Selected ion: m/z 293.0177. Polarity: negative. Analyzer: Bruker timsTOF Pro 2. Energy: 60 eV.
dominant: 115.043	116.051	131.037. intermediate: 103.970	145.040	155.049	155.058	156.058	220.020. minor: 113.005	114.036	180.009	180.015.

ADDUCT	[M-H]-
CANDIDATE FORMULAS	C11H10N4O2S2 (+1.6 ppm), C5H16Cl2N6S2 (-1.8 ppm), C10H14O6S2 (+6.1 ppm); 75 CHNOPSFCl formulas within 10 ppm
FORMULA	C11H10N4O2S2
SMILES	Cc1nnc(NS(=O)(=O)c2ccc(CC#N)cc2)s1
